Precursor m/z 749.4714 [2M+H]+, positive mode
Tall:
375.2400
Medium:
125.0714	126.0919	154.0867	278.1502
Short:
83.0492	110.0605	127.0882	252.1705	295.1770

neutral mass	374.2318
formula	C20H30N4O3
rdbe	8
smiles	O=C(NC1C2CCCC21)N1CCC(Cc2nc(C3CCOCC3)no2)CC1
instrument	Bruker timsTOF Pro 2
collision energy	20/40/60 eV combined
ccs	261.8
